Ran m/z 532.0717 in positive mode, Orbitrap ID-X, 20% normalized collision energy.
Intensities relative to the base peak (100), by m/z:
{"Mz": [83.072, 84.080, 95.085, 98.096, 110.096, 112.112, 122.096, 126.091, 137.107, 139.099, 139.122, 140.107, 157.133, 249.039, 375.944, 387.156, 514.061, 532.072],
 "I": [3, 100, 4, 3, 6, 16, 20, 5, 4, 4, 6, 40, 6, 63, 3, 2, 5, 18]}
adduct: [M+H]+
neutral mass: 531.0631
precursor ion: C21H22F3IN3O2+
diagnostic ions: 84.080 = tetrahydropyridinium (piperidine type)
formula: C21H21F3IN3O2
class: Benzene and substituted derivatives / Benzoic acids and derivatives
smiles: O=C(c1ccc(F)c(F)c1Nc1ccc(I)cc1F)N1CC(O)(C2CCCCN2)C1
name: Cobimetinib
